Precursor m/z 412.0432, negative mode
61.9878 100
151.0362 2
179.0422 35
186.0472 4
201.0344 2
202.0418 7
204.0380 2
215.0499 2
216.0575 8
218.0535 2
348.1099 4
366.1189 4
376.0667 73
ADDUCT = [M+Cl]-
FORMULA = C18H14ClF2N3O2
NEUTRAL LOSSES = ClH (hydrogen chloride) to 376.0667
GROUPS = amide, alcohol, benzene ring, pyrazole, aryl fluoride, aryl chloride
SMILES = O=C(NCC(O)c1cccc(Cl)c1)c1cn[nH]c1-c1c(F)cccc1F
INSTRUMENT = Orbitrap ID-X, MSn scans merged into one pseudo-MS2
COLLISION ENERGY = merged NCE 15/20/40/60
